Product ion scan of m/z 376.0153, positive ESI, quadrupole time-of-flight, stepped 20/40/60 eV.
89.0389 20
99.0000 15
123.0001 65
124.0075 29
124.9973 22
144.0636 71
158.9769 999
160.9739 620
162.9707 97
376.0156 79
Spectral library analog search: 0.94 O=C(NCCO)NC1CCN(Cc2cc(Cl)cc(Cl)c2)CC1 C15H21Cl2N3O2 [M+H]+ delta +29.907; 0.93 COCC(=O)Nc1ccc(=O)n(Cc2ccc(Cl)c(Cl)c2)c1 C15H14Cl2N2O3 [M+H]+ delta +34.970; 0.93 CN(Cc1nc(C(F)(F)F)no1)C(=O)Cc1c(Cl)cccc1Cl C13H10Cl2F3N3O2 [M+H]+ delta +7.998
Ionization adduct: [M+H]+
Possible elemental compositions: C16H16Cl2FNS2 (-1.3 ppm), C13H14Cl2F3NO2S (+1.6 ppm), C19H9ClF3NS (-4.3 ppm), C15H15Cl2NO4S (-5.0 ppm), C12H3ClF5N7 (+5.8 ppm); 160 CHNOPSFCl formulas within 10 ppm
Give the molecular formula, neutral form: C13H14Cl2F3NO2S
Peak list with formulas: 144.0636 C4H9F3NO+, 123.0001 C7H4Cl+
Structural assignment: O=C(CSCc1ccc(Cl)cc1Cl)NCCC(O)C(F)(F)F
